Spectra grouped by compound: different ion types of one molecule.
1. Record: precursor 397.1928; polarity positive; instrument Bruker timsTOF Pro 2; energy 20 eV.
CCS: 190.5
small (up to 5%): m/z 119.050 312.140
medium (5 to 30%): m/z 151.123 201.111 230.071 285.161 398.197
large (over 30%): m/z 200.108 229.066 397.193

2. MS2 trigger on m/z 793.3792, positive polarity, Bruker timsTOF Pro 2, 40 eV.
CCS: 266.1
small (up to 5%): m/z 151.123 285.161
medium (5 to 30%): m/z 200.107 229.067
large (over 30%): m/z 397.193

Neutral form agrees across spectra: 396.1855 from 397.1928 as [M+H]+; 396.1860 from 793.3792 as [2M+H]+.
{"formula": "C23H25FN2O3", "fragments": "from the [M+H]+ precursor, 229.066 C14H10FO2+; 151.123 C9H15N2+; 119.050 C8H7O+", "smiles": "O=C(c1cccc(COc2cccc(F)c2)c1)N1CCC(N2CCCC2=O)CC1"}
